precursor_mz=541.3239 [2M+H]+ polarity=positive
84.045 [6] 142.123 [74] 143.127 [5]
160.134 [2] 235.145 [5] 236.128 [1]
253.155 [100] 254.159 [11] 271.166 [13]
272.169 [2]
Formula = C13H22N2O4
Smiles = C(C(C)C)C(CNC(=O)C1CCC(=O)N1)CC(=O)O
Instrument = Bruker timsTOF Pro 2
Collision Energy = 40 eV
Ccs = 225.7
